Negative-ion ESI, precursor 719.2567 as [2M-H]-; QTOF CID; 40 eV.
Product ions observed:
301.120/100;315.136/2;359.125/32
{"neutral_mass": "360.1321", "formula": "C18H20N2O6", "smiles": "Cc1cc(C2(NC(=O)c3ccc(OCC(=O)O)cc3)CCOCC2)on1"}
